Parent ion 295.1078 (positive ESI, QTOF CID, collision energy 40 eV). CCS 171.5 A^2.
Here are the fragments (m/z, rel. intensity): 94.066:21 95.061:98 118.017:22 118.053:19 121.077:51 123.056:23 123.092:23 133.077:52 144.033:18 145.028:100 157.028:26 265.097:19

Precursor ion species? [M+H]+
Formula: C12H15ClN6O
Can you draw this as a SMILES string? O1CCC(Nc2ncnc(N)c2Cl)C1c1cnn(C)c1
